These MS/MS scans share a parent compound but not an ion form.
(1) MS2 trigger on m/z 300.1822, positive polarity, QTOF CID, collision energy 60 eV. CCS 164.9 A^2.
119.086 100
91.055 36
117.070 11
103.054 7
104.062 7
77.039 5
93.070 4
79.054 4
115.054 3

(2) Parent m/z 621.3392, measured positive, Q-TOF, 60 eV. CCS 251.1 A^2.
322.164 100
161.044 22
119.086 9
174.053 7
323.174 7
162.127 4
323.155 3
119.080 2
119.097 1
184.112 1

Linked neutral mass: 299.1749 from 300.1822 as [M+H]+, 299.1750 from 621.3392 as [2M+Na]+
Formula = C16H21N5O
Fragments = from the [M+H]+ precursor, 119.086 C9H11+, 117.070 C9H9+, 104.062 C8H8+, 103.054 C8H7+, 91.055 C7H7+
Smiles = Cc1ccc(C)c(CN(C)Cc2nnc3n2CCNC3=O)c1
